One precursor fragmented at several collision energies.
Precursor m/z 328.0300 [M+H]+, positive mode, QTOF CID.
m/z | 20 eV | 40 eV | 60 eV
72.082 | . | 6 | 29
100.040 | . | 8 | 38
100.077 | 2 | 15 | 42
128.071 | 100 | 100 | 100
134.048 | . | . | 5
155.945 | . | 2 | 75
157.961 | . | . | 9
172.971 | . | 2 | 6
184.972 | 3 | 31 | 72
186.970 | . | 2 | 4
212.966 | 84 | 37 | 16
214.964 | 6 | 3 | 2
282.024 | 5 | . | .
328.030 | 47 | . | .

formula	C12H14BrN3O3
smiles	CN(CC(=O)Nc1ccc(Br)cn1)C1CCOC1=O
name	N-(5-bromopyridin-2-yl)-2-[methyl(2-oxooxolan-3-yl)amino]acetamide
